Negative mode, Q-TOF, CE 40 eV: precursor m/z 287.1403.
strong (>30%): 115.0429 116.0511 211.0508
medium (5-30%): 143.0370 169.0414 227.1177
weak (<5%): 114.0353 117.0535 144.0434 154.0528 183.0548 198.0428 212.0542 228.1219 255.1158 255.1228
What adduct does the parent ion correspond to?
[M-H]-
What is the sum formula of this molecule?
C16H20N2O3
Structure, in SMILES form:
CCC(C)C(NC(=O)c1ccc2[nH]ccc2c1)C(=O)OC
